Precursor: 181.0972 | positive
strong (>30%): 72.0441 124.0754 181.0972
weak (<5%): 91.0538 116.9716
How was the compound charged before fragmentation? [M]+
What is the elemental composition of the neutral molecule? C9H13N2O2+
Key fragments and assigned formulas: 72.0441 C3H6NO+
Groups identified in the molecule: carbamate, pyridine
Identify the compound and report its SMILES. CN(C)C(=O)Oc1ccc[n+](C)c1
Name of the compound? pyridostigmine
Instrument: Orbitrap ID-X
Energy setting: NCE 20
